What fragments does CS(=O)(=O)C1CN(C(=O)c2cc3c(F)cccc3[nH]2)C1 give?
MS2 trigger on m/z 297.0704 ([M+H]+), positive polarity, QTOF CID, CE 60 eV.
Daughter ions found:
30-100%: m/z 107.030
5-30%: m/z 162.034; 134.041
CCS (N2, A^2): 167.2
